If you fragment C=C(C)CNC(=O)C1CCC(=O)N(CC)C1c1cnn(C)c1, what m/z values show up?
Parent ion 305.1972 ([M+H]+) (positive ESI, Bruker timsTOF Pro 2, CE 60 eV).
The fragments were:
above 30% of base peak | 119.061; 121.076; 138.103; 94.066; 95.061; 80.050; 105.045; 107.062
5-30% | 93.058; 135.056; 92.050; 110.071; 147.056; 83.061; 133.076; 106.053; 118.053; 77.039; 93.045
Collision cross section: 177.2
